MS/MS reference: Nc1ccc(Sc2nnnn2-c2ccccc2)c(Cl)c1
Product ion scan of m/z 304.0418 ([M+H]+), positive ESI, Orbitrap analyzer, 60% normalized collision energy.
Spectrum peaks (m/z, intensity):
114.0102=10
122.0057=3 [C6H4NS+]
123.0134=46 [C6H5NS+]
125.0156=16 [C7H6Cl+]
157.9825=100 [C6H5ClNS+]
